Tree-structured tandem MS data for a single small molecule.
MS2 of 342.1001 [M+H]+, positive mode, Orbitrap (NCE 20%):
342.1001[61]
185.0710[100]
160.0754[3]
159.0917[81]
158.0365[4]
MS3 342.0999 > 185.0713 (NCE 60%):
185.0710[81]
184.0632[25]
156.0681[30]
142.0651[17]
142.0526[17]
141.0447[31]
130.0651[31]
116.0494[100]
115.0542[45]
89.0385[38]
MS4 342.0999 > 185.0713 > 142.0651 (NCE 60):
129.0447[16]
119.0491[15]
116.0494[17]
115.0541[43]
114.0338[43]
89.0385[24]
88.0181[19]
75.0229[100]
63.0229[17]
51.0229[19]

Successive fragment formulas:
C18H17ClN3O2+ -(C7H8ClNO)-> C11H9N2O+ -(CHNO)-> C10H8N+
Question: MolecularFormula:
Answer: C18H16ClN3O2
Question: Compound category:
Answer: Quinolines and derivatives
Question: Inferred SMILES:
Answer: COc1ccc(Cl)cc1NC(=O)Nc1cc(C)nc2ccccc12
